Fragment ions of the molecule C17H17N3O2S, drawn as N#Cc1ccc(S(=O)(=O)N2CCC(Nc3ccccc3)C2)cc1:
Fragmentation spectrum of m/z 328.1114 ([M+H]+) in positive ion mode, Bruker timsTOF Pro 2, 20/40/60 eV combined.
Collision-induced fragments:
77.039 | 102 C6H5+; 93.058 | 92 C6H7N+; 94.066 | 316 C6H8N+; 102.035 | 951 C7H4N+
118.066 | 210 C8H8N+; 119.073 | 163 C8H9N+; 120.081 | 138 C8H10N+; 130.041 | 145
130.066 | 102 C9H8N+; 131.073 | 81 C9H9N+; 134.085 | 86 C8H10N2+; 146.097 | 70 C10H12N+
162.116 | 125 C10H14N2+; 165.997 | 182 C7H4NO2S+; 235.054 | 457 C11H11N2O2S+; 328.112 | 999 C17H18N3O2S+
CCS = 177.7
